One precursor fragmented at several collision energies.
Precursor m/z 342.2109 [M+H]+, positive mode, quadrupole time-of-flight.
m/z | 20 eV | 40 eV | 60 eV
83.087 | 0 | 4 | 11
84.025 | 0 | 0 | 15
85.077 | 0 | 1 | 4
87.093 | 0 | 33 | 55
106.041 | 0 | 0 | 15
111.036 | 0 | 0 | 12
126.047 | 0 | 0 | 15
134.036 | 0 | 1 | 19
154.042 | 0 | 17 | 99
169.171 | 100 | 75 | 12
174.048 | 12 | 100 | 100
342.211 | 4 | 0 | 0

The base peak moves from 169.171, C10H21N2+, at the lowest energy to 174.048, C6H6F2N3O+, at the highest.
fragments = 174.048 C6H6F2N3O+, 169.171 C10H21N2+, 154.042 C6H5FN3O+, 134.036 C6H4N3O+, 87.093 C4H11N2+, 83.087 C6H11+
formula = C16H25F2N5O
smiles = O=C(Nc1ccn(CC(F)F)n1)N1CCN(C2CCCCC2)CC1
name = 4-cyclohexyl-N-[1-(2,2-difluoroethyl)-1H-pyrazol-3-yl]piperazine-1-carboxamide
